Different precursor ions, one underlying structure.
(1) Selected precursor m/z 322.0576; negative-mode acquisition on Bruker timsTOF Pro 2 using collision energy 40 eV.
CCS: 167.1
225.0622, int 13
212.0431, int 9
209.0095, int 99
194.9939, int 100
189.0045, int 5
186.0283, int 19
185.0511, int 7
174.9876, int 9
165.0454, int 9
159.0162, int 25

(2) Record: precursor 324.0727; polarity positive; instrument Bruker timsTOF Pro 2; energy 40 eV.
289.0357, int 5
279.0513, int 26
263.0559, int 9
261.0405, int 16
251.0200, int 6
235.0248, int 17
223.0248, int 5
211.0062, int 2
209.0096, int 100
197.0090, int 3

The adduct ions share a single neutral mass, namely 323.0649 from 322.0576 as [M-H]-; 323.0654 from 324.0727 as [M+H]+.
formula: C12H13ClF3N3O2
fragments: from the [M-H]- precursor, 212.0431 C9H5F3N3-; 209.0095 C7H5ClF3N2-; 194.9939 C6H3ClF3N2-; 174.9876 C6H2ClF2N2-; 159.0162 C6H2F3N2-
smiles: NC(=O)C1(O)CCCN(c2ncc(C(F)(F)F)cc2Cl)C1
